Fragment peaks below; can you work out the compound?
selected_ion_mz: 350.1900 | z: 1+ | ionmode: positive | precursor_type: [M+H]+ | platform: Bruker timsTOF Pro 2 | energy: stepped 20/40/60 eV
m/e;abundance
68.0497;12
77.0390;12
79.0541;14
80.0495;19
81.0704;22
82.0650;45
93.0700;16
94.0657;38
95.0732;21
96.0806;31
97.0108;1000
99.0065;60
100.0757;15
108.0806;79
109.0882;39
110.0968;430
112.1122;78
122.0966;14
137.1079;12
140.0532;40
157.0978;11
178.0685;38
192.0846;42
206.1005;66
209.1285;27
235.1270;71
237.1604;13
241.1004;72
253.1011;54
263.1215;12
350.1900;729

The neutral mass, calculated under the [M+H]+ assumption, is 350.1900 - 1.0073 = 349.1827 Da.
Formula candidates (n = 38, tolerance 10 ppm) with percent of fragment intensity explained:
C18H27N3O2S +0.9 ppm, 100%
C11H24FN9OS +5.3 ppm, 95%
C16H26F3N3S +7.9 ppm, 89%
C14H23N9S +8.6 ppm, 92%
C13H25F2N7S -9.4 ppm, 89%
Fragment-based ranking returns C18H27N3O2S; error = +0.9 ppm, RDBE = 7.
Fragment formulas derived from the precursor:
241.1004 C11H17N2O2S+, loss of C7H11N
112.1122 C7H14N+, loss of C11H14N2O2S
110.0968 C7H12N+, loss of C11H16N2O2S
108.0806 C7H10N+, loss of C11H18N2O2S
97.0108 C5H5S+, loss of C13H23N3O2
Matched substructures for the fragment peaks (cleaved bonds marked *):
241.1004 *N(CC(=O)N1CCOCC1)Cc1ccsc1
112.1122 *C1CC12CCNCC2
110.0968 *C1CC12CCNCC2
108.0806 *C1CC12CCNCC2
Identity: 2-({6-azaspiro[2.5]octan-1-yl}[(thiophen-3-yl)methyl]amino)-1-(morpholin-4-yl)ethan-1-one, C18H27N3O2S, structure O=C(CN(Cc1ccsc1)C1CC12CCNCC2)N1CCOCC1.
